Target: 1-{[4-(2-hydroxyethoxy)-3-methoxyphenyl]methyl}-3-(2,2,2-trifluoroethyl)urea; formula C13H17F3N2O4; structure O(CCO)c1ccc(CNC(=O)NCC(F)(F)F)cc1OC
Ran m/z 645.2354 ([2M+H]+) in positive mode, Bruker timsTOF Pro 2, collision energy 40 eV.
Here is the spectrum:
125.0597 : 12% [C7H9O2+]
137.0602 : 30% [C8H9O2+]
151.0713 : 8%
151.0754 : 15% [C9H11O2+]
163.0747 : 3% [C10H11O2+]
169.0862 : 53% [C9H13O3+]
181.0868 : 100%
